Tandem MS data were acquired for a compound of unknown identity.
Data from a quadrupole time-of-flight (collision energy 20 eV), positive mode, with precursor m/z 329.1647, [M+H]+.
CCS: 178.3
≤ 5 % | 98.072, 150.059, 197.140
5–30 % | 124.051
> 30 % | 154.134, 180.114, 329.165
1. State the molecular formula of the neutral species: C14H24N4O3S
2. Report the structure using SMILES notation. CCC(C)n1nc(NC(=O)NC2(C)CCS(=O)(=O)C2)cc1C
